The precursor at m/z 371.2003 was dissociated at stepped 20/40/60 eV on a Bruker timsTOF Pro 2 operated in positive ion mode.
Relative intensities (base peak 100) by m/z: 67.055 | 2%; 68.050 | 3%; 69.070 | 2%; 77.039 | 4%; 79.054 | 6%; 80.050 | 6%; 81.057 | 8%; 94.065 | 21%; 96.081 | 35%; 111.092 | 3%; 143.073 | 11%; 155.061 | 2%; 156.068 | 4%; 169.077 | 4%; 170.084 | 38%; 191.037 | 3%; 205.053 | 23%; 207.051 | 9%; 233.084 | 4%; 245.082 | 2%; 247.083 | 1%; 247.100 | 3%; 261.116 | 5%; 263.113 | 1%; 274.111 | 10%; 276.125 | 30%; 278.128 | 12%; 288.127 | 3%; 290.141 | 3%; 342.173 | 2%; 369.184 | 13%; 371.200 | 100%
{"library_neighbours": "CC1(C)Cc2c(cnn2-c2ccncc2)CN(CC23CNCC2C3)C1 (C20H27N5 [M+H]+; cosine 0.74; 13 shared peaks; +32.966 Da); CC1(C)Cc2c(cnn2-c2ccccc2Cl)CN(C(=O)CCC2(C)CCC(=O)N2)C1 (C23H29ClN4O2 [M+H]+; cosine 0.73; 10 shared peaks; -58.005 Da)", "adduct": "[M+H]+", "candidate_formulas": "C26H26O2 (-0.7 ppm), C21H27ClN4 (+1.6 ppm), C15H28F2N2O6 (+4.0 ppm), C14H30N2O9 (-5.7 ppm), C13H28ClFN6O3 (+9.4 ppm); 60 CHNOPSFCl formulas within 10 ppm", "formula": "C21H27ClN4", "fragments": "276.125 C15H19ClN3+, 205.053 C11H10ClN2+, 170.084 C11H10N2+, 96.081 C6H10N+, 94.065 C6H8N+", "diagnostic_ions": "77.039 = phenyl", "smiles": "CC1(C)Cc2c(cnn2-c2ccccc2Cl)CN(CC23CNCC2C3)C1"}
